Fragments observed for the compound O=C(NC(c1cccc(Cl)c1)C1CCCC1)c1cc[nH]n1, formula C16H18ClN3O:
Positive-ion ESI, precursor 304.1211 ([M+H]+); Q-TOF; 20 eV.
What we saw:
81.071 16
95.025 52
112.051 77
125.016 100
151.031 10
193.078 80
304.122 3
Collision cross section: 174.5
